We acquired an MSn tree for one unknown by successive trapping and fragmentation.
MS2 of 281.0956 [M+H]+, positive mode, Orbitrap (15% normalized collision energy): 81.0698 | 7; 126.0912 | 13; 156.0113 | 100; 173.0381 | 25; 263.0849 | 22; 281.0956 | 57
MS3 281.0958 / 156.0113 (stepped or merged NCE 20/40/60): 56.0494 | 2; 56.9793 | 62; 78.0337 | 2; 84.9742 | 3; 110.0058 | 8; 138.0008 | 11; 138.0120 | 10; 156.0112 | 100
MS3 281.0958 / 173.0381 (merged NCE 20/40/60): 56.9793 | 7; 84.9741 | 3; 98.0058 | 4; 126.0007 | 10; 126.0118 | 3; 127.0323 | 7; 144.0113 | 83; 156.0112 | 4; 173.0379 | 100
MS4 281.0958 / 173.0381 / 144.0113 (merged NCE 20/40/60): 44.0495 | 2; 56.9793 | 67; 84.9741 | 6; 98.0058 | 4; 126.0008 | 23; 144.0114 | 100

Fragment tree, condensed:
C13H17N2O3S+, minus C7H11NO gives C6H6NO2S+
C13H17N2O3S+, minus C7H8O gives C6H9N2O2S+, minus CH3N gives C5H6NO2S+
1. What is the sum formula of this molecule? C13H16N2O3S
2. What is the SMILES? O=C(O)c1csc(CCNC(=O)C2CC=CCC2)n1
